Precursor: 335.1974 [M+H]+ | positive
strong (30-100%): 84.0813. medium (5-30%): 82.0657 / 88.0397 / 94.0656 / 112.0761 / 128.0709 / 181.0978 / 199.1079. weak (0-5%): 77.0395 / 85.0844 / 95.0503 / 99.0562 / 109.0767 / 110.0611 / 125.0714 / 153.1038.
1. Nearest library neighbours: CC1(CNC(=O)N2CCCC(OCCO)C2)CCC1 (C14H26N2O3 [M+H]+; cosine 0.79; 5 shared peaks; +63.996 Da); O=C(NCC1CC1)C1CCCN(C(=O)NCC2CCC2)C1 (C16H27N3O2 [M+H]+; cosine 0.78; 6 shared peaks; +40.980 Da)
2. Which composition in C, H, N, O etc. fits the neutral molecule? C18H26N2O4
3. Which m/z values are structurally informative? 84.0813 = tetrahydropyridinium (piperidine type)
4. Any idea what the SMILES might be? CC(C)c1ccccc1OCCNC(=O)N1CCCC(C(=O)O)C1
5. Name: (3S)-1-({2-[2-(propan-2-yl)phenoxy]ethyl}carbamoyl)piperidine-3-carboxylic acid
6. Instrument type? Bruker timsTOF Pro 2
7. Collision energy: 60 eV
8. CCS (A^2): 178.9
